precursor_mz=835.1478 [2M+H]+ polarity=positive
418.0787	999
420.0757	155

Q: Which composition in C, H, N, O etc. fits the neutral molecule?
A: C20H19NO5S2
Q: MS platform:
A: Bruker timsTOF Pro 2
Q: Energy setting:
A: 20 eV
Q: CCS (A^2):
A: 268.5
